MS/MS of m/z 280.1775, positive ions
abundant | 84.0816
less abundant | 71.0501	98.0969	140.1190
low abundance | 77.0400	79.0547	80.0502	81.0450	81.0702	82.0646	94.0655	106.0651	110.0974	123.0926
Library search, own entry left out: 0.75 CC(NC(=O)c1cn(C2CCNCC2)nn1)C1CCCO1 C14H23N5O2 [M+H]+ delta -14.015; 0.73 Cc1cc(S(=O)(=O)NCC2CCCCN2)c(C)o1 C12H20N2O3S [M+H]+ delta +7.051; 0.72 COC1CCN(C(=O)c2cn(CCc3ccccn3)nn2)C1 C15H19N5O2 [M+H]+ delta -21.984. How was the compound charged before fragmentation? [M+H]+. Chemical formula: C13H21N5O2. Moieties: amide, piperidine. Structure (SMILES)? O=C(CC1CCCO1)N1CCCCC1Cc1nn[nH]n1. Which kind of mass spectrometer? Bruker timsTOF Pro 2. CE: 60 eV. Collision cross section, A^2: 160.6.
